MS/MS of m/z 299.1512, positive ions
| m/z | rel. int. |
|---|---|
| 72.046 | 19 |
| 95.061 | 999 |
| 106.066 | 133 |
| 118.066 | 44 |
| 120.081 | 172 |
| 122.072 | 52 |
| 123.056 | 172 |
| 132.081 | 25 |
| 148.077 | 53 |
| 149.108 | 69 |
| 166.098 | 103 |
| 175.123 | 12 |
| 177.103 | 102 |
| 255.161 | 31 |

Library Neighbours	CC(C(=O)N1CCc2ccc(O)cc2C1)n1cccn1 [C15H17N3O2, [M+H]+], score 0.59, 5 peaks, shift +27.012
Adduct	[M+H]+
Formula	C16H18N4O2
Groups	amide; lactam; benzene ring; piperazine; pyrazole
Name	4-[2-(5-methyl-1H-pyrazol-3-yl)acetyl]-1-phenylpiperazin-2-one
Smiles	C1CN(c2ccccc2)C(=O)CN1C(=O)Cc1cc(C)[nH]n1
Instrument	Bruker timsTOF Pro 2
Collision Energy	40 eV
Ccs	172.7
